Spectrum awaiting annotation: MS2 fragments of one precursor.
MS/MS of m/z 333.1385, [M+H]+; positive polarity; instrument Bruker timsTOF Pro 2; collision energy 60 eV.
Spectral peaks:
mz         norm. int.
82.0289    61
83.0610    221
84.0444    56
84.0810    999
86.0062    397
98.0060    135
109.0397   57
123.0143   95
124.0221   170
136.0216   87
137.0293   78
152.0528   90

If [M+H]+ is correct, the neutral compound is 333.1385 - 1.0073 = 332.1312 Da.
Mass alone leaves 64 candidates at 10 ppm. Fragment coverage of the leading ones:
C16H20N4O2S +1.6 ppm, 100%
C13H21FN4O3S -1.9 ppm, 100%
C14H25N2O3PS -3.4 ppm, 100%
Rather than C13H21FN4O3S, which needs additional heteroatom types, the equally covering C16H20N4O2S is selected (+1.6 ppm, RDBE 9).
Formulas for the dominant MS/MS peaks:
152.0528 C8H10NS+, loss of C8H11N3O2
137.0293 C7H7NS+, loss of C9H14N3O2
136.0216 C7H6NS+, loss of C9H15N3O2
124.0221 C6H6NS+, loss of C10H15N3O2
123.0143 C6H5NS+, loss of C10H16N3O2
98.0060 C4H4NS+, loss of C12H17N3O2
86.0062 C3H4NS+, loss of C13H17N3O2
84.0810 C5H10N+, loss of C11H11N3O2S; tetrahydropyridinium (piperidine type)
83.0610 C4H7N2+, loss of C12H14N2O2S
So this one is 3-(3-cyclopropyl-1,2,4-oxadiazol-5-yl)-1-[2-(1,3-thiazol-2-yl)piperidin-1-yl]propan-1-one, C16H20N4O2S, with SMILES C1CCN(C(=O)CCc2nc(C3CC3)no2)C(c2nccs2)C1.
